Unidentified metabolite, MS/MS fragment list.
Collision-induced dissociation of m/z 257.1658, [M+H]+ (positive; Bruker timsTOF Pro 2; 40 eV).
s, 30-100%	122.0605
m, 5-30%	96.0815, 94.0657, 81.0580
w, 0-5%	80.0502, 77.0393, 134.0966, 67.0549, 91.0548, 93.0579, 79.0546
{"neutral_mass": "256.1576", "fragments": "122.0605 C7H8NO+, 96.0815 C6H10N+, 94.0657 C6H8N+", "formula": "C16H20N2O", "rdbe": "8", "smiles": "O=C(Nc1ccc(C)c(CC)c1)c1ccc(C)n1C"}
